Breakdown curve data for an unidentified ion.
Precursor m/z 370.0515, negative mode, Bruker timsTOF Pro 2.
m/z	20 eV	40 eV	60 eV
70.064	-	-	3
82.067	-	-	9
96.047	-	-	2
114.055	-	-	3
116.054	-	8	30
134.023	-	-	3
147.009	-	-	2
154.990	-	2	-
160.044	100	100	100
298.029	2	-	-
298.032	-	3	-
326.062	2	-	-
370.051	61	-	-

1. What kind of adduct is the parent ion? [M-H]-
2. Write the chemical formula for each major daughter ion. 160.044 C6H10NO2S-, 116.054 C5H10NS-
3. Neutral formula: C16H18ClNO5S
4. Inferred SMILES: O=C(Cc1cc(Cl)c2c(c1)OCCO2)NC1(C(=O)O)CCSCC1
